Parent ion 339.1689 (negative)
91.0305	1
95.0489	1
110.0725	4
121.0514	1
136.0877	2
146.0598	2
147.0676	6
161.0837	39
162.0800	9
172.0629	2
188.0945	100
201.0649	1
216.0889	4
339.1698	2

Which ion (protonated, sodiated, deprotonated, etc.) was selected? [M-H]-. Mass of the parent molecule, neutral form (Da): 340.1760. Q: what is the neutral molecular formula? C16H20N8O. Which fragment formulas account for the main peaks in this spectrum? 216.0889 C10H10N5O-, 188.0945 C9H10N5-, 162.0800 C7H8N5-, 161.0837 C8H9N4-, 147.0676 C7H7N4-. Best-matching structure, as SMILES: Cn1nc(C)cc1N1CCC(Nc2nc(C)nc3c2cnn3C)C1=O. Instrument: Bruker timsTOF Pro 2. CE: 40 eV. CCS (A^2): 189.1.
